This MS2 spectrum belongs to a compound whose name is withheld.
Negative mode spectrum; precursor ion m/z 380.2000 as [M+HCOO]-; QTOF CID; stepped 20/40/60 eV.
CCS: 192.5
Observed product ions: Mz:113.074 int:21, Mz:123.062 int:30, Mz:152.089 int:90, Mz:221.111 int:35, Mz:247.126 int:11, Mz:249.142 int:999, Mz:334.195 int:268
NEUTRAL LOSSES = CH2O2 (formic acid from the adduct) to 334.195
FORMULA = C18H26FN3O2
SMILES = CC(C)NC(=O)N1CCCC1C(=O)NCCCc1cccc(F)c1
NAME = (2S)-N2-[3-(3-fluorophenyl)propyl]-N1-(propan-2-yl)pyrrolidine-1,2-dicarboxamide
